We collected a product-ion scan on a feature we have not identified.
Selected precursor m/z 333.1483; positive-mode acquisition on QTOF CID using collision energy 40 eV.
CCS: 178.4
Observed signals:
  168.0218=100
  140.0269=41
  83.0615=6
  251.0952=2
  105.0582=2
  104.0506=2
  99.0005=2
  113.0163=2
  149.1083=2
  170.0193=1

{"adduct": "[M+H]+", "neutral_mass": "332.1404", "precursor_ion": "C17H22ClN4O+", "formula": "C17H21ClN4O", "smiles": "CNc1ccc(Cl)c(C(=O)N2CCCCC2c2ccnn2C)c1"}
